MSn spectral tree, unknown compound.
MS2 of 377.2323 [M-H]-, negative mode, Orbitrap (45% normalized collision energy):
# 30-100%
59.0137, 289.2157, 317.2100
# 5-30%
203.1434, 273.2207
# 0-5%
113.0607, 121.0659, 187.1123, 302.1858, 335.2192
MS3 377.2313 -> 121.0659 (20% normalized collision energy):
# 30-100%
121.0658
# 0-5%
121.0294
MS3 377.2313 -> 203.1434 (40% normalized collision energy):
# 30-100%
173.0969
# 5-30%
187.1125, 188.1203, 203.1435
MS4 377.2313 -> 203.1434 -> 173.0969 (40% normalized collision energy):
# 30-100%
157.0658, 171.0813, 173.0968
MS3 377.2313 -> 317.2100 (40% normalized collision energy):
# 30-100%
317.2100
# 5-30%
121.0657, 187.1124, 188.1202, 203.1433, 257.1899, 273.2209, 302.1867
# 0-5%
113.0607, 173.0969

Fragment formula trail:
C22H33O5- -(C14H24O4)-> C8H9O-
C22H33O5- -(C8H14O4)-> C14H19O- -(C2H6)-> C12H13O-
C22H33O5- -(C2H4O2)-> C20H29O3-
Anyone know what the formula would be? C22H34O5
What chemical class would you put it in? Diterpenoids
Which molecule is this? 5-[5-(acetyloxymethyl)-1,2,4a-trimethyl-7-oxo-3,4,8,8a-tetrahydro-2H-naphthalen-1-yl]-3-methylpentanoic acid
2D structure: CC(=O)OCC1=CC(=O)CC2C1(C)CCC(C)C2(C)CCC(C)CC(=O)O
